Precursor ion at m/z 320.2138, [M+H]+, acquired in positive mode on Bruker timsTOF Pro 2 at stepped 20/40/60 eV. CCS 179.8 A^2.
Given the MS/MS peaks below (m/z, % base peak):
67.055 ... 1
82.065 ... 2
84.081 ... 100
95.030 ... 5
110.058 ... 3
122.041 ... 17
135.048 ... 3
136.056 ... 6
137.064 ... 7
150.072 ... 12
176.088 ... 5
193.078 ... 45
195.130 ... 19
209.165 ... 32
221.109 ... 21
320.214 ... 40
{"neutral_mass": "319.2060", "precursor_ion": "C18H27FN3O+", "fragments": "209.165 C12H21N2O+; 193.078 C10H10FN2O+; 84.081 C5H10N+", "diagnostic_ions": "84.081 = tetrahydropyridinium (piperidine type)", "formula": "C18H26FN3O", "rdbe": "7", "groups": "aniline nitrogen; urea; benzene ring; piperidine; aryl fluoride", "smiles": "O=C(NCC1CCCC1)N1CCC(Nc2ccc(F)cc2)CC1"}
